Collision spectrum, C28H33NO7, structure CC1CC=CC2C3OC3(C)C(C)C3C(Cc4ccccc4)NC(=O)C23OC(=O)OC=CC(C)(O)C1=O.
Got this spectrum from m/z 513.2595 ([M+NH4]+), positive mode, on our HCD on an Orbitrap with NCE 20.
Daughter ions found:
120.081 ... 20; 125.060 ... 17; 159.081 ... 38; 240.139 ... 100; 247.149 ... 9; 251.143 ... 9
258.149 ... 30; 278.155 ... 8; 290.155 ... 24; 294.150 ... 11; 308.165 ... 16; 310.181 ... 12
318.186 ... 14; 336.196 ... 23; 374.212 ... 8; 388.228 ... 14; 398.213 ... 27; 416.223 ... 57
434.233 ... 38; 478.223 ... 8
